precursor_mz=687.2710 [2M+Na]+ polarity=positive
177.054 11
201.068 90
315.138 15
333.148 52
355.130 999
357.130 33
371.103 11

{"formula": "C14H24N2O5S", "groups": "carboxylic acid, amide, sulfonamide", "smiles": "CS(=O)(=O)N1CCCN(C(=O)C2CCCC(C(=O)O)C2)CC1", "instrument": "Bruker timsTOF Pro 2", "collision_energy": "20/40/60 eV combined", "ccs": "242.1"}
